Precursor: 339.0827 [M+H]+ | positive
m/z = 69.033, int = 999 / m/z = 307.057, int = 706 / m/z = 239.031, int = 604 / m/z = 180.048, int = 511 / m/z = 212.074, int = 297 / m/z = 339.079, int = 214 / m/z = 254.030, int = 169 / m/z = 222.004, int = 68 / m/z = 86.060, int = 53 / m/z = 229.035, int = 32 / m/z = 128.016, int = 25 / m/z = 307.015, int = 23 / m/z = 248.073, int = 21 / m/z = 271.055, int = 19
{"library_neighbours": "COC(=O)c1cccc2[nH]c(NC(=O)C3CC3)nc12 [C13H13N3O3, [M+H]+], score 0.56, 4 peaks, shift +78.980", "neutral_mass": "338.0759", "formula": "C15H18N2O3S2", "fragments": "307.057 C14H15N2O2S2+; 254.030 C11H12NO2S2+; 239.031 C10H11N2OS2+; 222.004 C10H8NOS2+; 212.074 C10H14NO2S+; 180.048 C9H10NOS+; 86.060 C4H8NO+; 69.033 C4H5O+", "smiles": "COC(=O)c1c(NC(=S)NC(=O)C2CC2)sc2c1CCCC2", "instrument": "Orbitrap ID-X", "collision_energy": "20% (normalized)"}
